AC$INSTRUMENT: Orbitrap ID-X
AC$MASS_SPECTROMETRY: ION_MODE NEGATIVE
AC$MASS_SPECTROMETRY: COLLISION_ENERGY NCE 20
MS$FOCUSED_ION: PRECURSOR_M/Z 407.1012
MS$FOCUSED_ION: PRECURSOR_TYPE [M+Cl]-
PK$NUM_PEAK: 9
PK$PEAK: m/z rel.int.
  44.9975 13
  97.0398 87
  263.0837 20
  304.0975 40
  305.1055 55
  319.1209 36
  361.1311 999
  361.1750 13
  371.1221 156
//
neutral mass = 372.1322
formula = C15H16F4N6O
rdbe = 9
smiles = Cc1nc(N(C)CC2CN(c3cc(C(F)(F)F)ncn3)C2)[nH]c(=O)c1F
